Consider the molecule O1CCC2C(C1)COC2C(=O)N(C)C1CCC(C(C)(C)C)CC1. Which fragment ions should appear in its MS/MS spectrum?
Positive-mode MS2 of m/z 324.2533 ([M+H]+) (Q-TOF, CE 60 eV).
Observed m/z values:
strong (>30%): 79.0549 [C6H7+] 81.0705 [C6H9+] 83.0497 [C5H7O+] 97.0653 [C6H9O+] 127.0758 [C7H11O2+]
medium (5-30%): 67.0549 [C5H7+] 69.0706 [C5H9+] 77.0391 [C6H5+] 83.0860 [C6H11+] 85.0290 [C4H5O2+] 95.0496 [C6H7O+] 109.0654 [C7H9O+]
